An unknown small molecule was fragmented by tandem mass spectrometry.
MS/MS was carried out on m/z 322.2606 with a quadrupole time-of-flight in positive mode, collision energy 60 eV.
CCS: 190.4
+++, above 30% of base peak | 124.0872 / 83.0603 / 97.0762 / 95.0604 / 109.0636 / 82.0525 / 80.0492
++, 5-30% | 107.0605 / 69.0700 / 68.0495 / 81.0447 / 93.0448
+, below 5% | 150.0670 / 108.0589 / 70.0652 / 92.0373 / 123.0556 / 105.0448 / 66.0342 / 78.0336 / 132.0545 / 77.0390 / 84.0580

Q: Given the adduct [M+H]+, what is the neutral mass? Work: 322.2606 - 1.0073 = 321.2533 Da.
We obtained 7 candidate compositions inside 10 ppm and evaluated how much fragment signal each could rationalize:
C17H31N5O +1.4 ppm, 100%
C14H32FN5O2 -2.1 ppm, 4%
C15H36N3O2P -3.7 ppm, 11%
C14H35N5OS -9.1 ppm, 4%
C17H36FNOS +9.8 ppm, 3%
In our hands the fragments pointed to C17H31N5O: +1.4 ppm, RDBE 5.
Candidate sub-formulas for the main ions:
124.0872 C6H10N3+, loss of C11H22N2O
109.0636 C7H9O+, loss of C10H23N5
97.0762 C5H9N2+, loss of C12H23N3O
95.0604 C5H7N2+, loss of C12H25N3O
83.0603 C4H7N2+, loss of C13H25N3O
82.0525 C4H6N2+, loss of C13H26N3O
80.0492 C5H6N+, loss of C12H26N4O
Annotated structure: 3-[2-(dimethylamino)-2-(1-methyl-1H-pyrazol-4-yl)ethyl]-1-(4,4-dimethylcyclohexyl)urea (C17H31N5O), CN(C)C(CNC(=O)NC1CCC(C)(C)CC1)c1cnn(C)c1
